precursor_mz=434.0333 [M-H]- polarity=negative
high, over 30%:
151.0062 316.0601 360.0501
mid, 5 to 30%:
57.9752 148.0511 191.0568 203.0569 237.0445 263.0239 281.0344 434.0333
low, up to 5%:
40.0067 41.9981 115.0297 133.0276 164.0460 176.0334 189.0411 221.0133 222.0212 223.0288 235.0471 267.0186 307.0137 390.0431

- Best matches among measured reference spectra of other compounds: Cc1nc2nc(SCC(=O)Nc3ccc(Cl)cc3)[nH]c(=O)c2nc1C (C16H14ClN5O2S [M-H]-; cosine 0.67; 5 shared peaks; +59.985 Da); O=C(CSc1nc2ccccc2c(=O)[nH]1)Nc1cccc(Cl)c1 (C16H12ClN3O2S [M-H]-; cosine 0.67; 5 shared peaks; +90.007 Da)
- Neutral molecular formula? C17H14ClN5O5S
- Identify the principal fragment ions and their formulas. 237.0445 C9H9N4O2S-; 191.0568 C8H7N4O2-; 57.9752 CNS-
- Structure, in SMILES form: O=C(O)CCc1nc2c(=O)[nH]c(SCC(=O)Nc3cccc(Cl)c3)nc2[nH]c1=O
- MS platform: Orbitrap ID-X
- Energy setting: stepped or merged NCE 20/30/60
